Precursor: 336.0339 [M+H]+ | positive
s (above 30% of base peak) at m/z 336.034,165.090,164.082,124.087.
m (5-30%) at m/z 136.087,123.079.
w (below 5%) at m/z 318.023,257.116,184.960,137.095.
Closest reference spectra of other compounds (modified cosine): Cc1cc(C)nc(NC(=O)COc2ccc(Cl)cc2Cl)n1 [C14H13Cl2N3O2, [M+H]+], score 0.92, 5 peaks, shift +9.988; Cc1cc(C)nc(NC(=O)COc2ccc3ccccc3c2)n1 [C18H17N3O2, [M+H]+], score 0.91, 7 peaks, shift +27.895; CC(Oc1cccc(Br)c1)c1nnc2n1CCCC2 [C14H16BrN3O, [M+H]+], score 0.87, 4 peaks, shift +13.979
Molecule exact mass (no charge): 335.0269
Neutral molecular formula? C14H14BrN3O2
Which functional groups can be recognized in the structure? amide; benzene ring; pyrimidine; aryl bromide
SMILES: c1(Br)ccc(OCC(=O)Nc2nc(C)cc(C)n2)cc1
Instrument: Orbitrap ID-X
CE: NCE 20%
